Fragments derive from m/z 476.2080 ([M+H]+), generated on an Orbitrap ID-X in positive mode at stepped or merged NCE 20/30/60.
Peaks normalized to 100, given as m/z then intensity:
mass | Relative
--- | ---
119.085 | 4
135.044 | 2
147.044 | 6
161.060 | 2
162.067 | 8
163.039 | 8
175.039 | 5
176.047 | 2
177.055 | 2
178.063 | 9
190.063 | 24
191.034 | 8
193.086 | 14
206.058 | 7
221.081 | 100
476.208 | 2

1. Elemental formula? C28H29NO6
2. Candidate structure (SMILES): COc1cc(C=Cc2ccc(NC(=O)C=Cc3cc(OC)c(OC)c(OC)c3)cc2)cc(OC)c1
3. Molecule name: STAT3-IN-1
